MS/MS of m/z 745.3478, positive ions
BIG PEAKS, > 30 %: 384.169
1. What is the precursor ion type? [2M+Na]+
2. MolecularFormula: C22H23N3O2
3. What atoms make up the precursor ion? C44H46N6NaO4+
4. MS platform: Bruker timsTOF Pro 2
5. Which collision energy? 20 eV
6. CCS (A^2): 271.2
